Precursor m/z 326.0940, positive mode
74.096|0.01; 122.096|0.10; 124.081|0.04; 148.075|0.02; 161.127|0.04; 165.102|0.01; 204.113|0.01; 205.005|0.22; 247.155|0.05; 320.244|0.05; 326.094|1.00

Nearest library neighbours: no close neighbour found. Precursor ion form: [M+H]+. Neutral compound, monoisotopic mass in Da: 325.0870. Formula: C19H16ClNO2. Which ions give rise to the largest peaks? 205.005 C11H6ClO2+; 122.096 C8H12N+. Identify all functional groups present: amide, benzene ring, aryl chloride. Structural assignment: Cc1cccc(C)c1NC(=O)C1=Cc2cc(Cl)ccc2OC=C1. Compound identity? 7-chloro-N-(2,6-dimethylphenyl)-1-benzoxepine-4-carboxamide. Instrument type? Orbitrap ID-X. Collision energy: NCE 20%.
